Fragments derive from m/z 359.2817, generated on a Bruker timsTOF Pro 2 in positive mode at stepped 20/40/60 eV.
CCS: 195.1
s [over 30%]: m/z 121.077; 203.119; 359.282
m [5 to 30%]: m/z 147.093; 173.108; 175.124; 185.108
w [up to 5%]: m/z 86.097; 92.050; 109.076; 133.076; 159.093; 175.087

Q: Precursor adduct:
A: [M+H]+
Q: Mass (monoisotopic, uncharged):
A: 358.2733
Q: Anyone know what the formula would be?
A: C21H34N4O
Q: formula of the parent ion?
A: C21H35N4O+
Q: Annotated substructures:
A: amide, tertiary amine, pyridine, piperidine, pyrrolidine
Q: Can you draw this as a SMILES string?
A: CCN(CC)CC1CCN(C(=O)C2CCN(c3ccc(C)cn3)CC2)C1
